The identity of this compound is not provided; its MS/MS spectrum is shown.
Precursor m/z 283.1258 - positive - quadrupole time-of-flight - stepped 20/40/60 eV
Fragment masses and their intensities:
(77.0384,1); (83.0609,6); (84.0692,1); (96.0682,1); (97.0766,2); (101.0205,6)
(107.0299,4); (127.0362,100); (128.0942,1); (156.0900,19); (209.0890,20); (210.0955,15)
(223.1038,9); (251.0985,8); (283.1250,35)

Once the [M+H-CH3OH]+ adduct is accounted for, M = 283.1258 + 31.0189 = 314.1447 Da.
The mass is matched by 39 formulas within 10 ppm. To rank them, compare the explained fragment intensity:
C15H20F2N2O3 +1.7 ppm, 100%
C9H21F2N6O2P +5.0 ppm, 98%
C9H22N4O8 +3.1 ppm, 94%
Note: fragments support C15H20F2N2O3 best. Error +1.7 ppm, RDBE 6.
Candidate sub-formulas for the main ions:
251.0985 C13H13F2N2O+, loss of methanol (CH4O)
223.1038 C12H13F2N2+, loss of C2H4O2
209.0890 C11H11F2N2+, loss of C3H6O2
156.0900 C7H12N2O2+, loss of C7H5F2
127.0362 C7H5F2+, loss of C7H12N2O2
83.0609 C4H7N2+, loss of C10H10F2O2
Parts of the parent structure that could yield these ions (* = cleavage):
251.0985 *C(*)C(=O)N1CCN(Cc2c(F)cccc2F)CC1
209.0890 *N1CCN(Cc2c(F)cccc2F)CC1
127.0362 *Cc1c(F)cccc1F
83.0609 *N1CCN(*)CC1
The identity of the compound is COC(OC)C(=O)N1CCN(Cc2c(F)cccc2F)CC1, formula C15H20F2N2O3.
